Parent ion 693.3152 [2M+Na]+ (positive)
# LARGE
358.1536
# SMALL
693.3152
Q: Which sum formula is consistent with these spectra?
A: C20H21N3O2
Q: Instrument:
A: Bruker timsTOF Pro 2
Q: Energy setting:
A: 20 eV
Q: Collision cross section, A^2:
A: 277.0
